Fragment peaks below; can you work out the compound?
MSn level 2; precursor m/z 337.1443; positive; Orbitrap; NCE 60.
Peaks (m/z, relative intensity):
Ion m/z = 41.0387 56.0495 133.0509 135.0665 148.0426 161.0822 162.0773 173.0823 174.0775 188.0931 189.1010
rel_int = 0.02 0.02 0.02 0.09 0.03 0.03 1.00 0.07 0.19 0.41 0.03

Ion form [M+H]+; neutral M computed as 337.1443 - 1.0073 = 336.1370.
32 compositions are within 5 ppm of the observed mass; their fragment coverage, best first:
C12H14F2N10 -0.2 ppm, 100%
C14H20N6O2S +0.5 ppm, 100%
C9H15F3N10O -3.6 ppm, 65%
C14H17F5N4 -0.9 ppm, 44%
Both C14H20N6O2S and C12H14F2N10 account for the product ions equally. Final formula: C14H20N6O2S (+0.5 ppm, RDBE 8).
Key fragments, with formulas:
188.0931 C9H10N5+, loss of C5H11NO2S
174.0775 C8H8N5+, loss of C6H13NO2S
173.0823 C9H9N4+, loss of C5H12N2O2S
162.0773 C7H8N5+, loss of C7H13NO2S
135.0665 C6H7N4+, loss of C8H14N2O2S
This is N-methyl-N-{[1-(7-methyl-7H-purin-6-yl)azetidin-3-yl]methyl}cyclopropanesulfonamide (C14H20N6O2S): CN(CC1CN(c2ncnc3ncn(C)c23)C1)S(=O)(=O)C1CC1
